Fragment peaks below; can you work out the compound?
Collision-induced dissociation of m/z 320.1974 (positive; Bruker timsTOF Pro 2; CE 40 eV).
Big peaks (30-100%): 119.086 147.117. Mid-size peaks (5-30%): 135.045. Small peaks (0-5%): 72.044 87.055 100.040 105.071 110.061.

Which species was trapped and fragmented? [M+H]+. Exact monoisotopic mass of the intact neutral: 319.1896. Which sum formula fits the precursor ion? C17H26N3O3+. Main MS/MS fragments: 147.117 C11H15+; 119.086 C9H11+; 100.040 C4H6NO2+. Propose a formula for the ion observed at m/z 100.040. C4H6NO2+. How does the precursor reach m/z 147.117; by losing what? C6H11N3O3. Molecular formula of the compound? C17H25N3O3. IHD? 7. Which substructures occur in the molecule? amide, benzene ring. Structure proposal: CC(=O)NCC(=O)NCC(=O)NC(C)Cc1ccc(C)cc1C.
